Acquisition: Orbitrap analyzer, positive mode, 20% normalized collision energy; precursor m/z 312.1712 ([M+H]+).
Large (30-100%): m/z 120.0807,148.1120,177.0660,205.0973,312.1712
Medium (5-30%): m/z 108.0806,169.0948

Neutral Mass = 311.1634
Formula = C18H21N3O2
Fragments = 205.0973 C11H13N2O2+, 177.0660 C9H9N2O2+, 148.1120 C10H14N+, 120.0807 C8H10N+, 108.0806 C7H10N+
Groups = lactam, aniline nitrogen, benzene ring
Smiles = CN(CCCNc1cccc2c1NC(=O)CO2)c1ccccc1
